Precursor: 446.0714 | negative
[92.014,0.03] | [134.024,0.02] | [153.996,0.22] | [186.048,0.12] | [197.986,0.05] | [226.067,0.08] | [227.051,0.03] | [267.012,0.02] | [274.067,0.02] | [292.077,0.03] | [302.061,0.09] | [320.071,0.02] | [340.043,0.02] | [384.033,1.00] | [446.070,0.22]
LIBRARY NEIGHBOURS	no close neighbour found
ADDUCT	[M-H]-
FORMULA	C21H18FNO7S
SMILES	c1ccc(S(=O)(=O)Nc2ccc(C(=O)OCCO)c(O)c2)cc1-c1cc(F)ccc1O
INSTRUMENT	Orbitrap ID-X, MSn scans merged into one pseudo-MS2
COLLISION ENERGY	stepped or merged NCE 20/30/40/60
